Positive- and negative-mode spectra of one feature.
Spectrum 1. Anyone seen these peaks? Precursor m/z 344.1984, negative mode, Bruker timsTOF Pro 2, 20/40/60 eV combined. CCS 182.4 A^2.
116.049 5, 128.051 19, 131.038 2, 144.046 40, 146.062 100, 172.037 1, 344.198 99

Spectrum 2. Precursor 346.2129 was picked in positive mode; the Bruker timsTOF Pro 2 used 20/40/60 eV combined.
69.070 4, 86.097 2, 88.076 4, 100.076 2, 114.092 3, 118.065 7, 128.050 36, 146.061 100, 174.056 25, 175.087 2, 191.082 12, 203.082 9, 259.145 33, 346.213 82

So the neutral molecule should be 345.2057 from 344.1984 as [M-H]-, 345.2056 from 346.2129 as [M+H]+.
What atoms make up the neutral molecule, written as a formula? C19H27N3O3
Fragmentation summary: from the [M-H]- precursor, 146.062 C9H8NO-, 144.046 C9H6NO-, 128.051 C9H6N-
Structure, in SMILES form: CC(C)C(CNC(=O)C1CC(=O)Nc2ccccc21)N1CCOCC1
